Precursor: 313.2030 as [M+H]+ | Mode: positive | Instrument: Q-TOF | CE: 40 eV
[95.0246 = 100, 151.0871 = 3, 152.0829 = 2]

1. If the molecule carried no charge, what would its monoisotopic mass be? 312.1950
2. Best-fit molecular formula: C18H24N4O
3. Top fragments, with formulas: 151.0871 C8H11N2O+; 95.0246 C4H3N2O+
4. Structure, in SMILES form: CN1CCN(C(=O)c2cnn(C(C)(C)C)c2)c2ccccc2C1
